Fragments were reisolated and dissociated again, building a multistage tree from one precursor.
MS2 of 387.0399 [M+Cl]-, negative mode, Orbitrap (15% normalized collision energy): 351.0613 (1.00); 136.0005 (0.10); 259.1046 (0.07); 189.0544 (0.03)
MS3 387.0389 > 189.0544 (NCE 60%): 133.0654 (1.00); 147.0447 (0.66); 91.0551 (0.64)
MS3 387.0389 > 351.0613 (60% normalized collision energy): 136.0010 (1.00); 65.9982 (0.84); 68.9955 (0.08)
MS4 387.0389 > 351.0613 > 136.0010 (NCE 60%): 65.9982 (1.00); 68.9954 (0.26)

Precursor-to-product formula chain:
C13H15ClF3N2O4S- -(ClH)-> C13H14F3N2O4S- -(C9H13NO3S)-> C4HF3NO-
Give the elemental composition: C13H15F3N2O4S
SMILES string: S(=O)(=O)(NCCC(C)C)c1ccc(-c2cc(C(F)(F)F)on2)o1
Give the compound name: N-(3-METHYLBUTYL)-5-[5-(TRIFLUOROMETHYL)-1,2-OXAZOL-3-YL]FURAN-2-SULFONAMIDE
